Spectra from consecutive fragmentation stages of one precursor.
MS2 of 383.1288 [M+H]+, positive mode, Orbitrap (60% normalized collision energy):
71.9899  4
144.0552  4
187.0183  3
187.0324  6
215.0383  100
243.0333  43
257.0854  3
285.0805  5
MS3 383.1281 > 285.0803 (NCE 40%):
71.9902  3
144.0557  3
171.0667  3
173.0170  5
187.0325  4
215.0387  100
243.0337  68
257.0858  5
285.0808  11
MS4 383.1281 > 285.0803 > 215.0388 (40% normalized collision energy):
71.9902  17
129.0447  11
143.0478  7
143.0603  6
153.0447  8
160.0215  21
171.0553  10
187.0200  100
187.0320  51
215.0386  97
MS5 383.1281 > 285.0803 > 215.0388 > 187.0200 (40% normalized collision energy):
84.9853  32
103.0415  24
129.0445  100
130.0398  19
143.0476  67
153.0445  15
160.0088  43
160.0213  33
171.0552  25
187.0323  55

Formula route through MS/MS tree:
C18H19N6O2S+ -(C4H6N2O)-> C14H13N4OS+ -(C4H6O)-> C10H7N4S+ -(CH2N)-> C9H5N3S+
- Molecular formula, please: C18H18N6O2S
- Best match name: 2-(9-Isopropyl-9H-1,3,4,9-tetraaza-fluoren-2-ylsulfanyl)-N-(5-methyl-isoxazol-3-yl)-acetamide
- In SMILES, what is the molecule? Cc1cc(NC(=O)CSc2nnc3c4ccccc4n(C(C)C)c3n2)no1
